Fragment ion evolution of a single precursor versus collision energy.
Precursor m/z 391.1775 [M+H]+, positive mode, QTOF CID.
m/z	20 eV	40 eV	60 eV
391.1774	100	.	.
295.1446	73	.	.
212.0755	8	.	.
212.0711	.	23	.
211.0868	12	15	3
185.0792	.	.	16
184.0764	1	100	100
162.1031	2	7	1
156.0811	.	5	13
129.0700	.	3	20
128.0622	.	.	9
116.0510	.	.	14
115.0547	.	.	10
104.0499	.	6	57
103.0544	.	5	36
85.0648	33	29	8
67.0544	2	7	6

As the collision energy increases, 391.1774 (C22H23N4O3+) gives way to 184.0764 (C12H10NO+) as the dominant ion.
formula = C22H22N4O3
smiles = O=C(c1nc(-c2ccccc2)oc1C1CC1)N(CC1CCCO1)c1ccnnc1
